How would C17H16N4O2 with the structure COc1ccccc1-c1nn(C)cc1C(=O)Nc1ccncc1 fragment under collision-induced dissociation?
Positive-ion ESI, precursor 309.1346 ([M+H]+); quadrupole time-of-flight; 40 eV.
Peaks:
(118.065,5)
(146.060,9)
(159.092,5) C10H11N2+
(160.079,6)
(172.064,4) C10H8N2O+
(187.087,21) C11H11N2O+
(200.059,100) C11H8N2O2+
(215.082,51) C12H11N2O2+
